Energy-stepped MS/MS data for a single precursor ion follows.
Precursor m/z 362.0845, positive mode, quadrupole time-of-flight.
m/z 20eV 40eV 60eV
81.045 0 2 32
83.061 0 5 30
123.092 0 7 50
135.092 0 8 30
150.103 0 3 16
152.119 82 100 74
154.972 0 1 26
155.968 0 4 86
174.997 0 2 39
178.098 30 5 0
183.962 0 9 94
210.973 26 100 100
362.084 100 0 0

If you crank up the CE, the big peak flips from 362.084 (C16H17ClN5OS+) to 210.973 (C8H4ClN2OS+).
{"adduct": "[M+H]+", "fragments": "210.973 C8H4ClN2OS+, 174.997 C8H3N2OS+, 152.119 C8H14N3+, 150.103 C8H12N3+, 135.092 C8H11N2+, 123.092 C7H11N2+, 83.061 C4H7N2+, 81.045 C4H5N2+", "formula": "C16H16ClN5OS", "smiles": "O=C(c1c[nH]nc1-c1ccc(Cl)s1)N1CCCC(c2ccn[nH]2)C1", "name": "1-[3-(5-chlorothiophen-2-yl)-1H-pyrazole-4-carbonyl]-3-(1H-pyrazol-5-yl)piperidine"}
